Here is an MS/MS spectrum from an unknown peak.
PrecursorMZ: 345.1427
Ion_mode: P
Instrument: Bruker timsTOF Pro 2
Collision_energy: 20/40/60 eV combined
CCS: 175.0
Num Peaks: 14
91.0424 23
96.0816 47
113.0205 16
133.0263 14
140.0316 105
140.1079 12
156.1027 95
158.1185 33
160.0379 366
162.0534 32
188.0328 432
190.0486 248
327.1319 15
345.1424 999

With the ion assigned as [M+H]+, the free molecule has mass 345.1427 - 1.0073 = 344.1354.
Mass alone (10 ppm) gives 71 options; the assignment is C16H19F3N2O3, error +1.9 ppm, RDBE 7.
Explained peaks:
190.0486 C8H7F3NO+, loss of C8H13NO2
188.0328 C8H5F3NO+, loss of C8H15NO2
162.0534 C7H7F3N+, loss of C9H13NO3
160.0379 C7H5F3N+, loss of C9H15NO3
158.1185 C8H16NO2+, loss of C8H4F3NO
156.1027 C8H14NO2+, loss of C8H6F3NO
96.0816 C6H10N+, loss of C10H10F3NO3
The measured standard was 2-{1-[2-methyl-5-(trifluoromethyl)pyridine-3-carbonyl]azepan-4-yl}acetic acid (C16H19F3N2O3), SMILES Cc1ncc(C(F)(F)F)cc1C(=O)N1CCCC(CC(=O)O)CC1.
